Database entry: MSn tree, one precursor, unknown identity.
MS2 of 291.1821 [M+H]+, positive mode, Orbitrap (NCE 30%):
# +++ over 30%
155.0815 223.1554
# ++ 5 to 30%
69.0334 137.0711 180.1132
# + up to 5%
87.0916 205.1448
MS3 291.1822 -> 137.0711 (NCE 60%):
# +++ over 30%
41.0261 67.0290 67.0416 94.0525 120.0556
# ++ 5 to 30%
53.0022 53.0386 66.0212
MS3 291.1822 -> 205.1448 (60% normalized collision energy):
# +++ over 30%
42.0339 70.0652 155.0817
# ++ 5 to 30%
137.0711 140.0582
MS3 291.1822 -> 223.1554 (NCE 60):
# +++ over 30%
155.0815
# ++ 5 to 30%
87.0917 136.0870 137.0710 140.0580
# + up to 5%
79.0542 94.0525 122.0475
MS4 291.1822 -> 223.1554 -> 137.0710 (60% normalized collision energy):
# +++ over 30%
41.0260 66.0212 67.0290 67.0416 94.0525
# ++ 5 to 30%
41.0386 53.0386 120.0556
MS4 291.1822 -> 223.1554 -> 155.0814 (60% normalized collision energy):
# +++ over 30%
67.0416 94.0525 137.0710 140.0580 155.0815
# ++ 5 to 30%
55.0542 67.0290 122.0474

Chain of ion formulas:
C15H23N4O2+ -(C8H14N2O)-> C7H9N2O+
C15H23N4O2+ -(C4H6O2)-> C11H17N4+
C15H23N4O2+ -(C4H4O)-> C11H19N4O+ -(C4H10N2)-> C7H9N2O+
FORMULA: C15H22N4O2
SMILES: CC(C)c1cc(C(=O)N2CCN(C(=O)C3CC3)CC2)n[nH]1
